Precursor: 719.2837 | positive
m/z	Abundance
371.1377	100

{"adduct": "[2M+Na]+", "neutral_mass": "348.1474", "formula": "C21H20N2O3", "precursor_ion": "C42H40N4NaO6+", "fragments": "371.1377 C21H20N2NaO3+", "instrument": "Bruker timsTOF Pro 2", "collision_energy": "40 eV", "ccs": "250.2"}
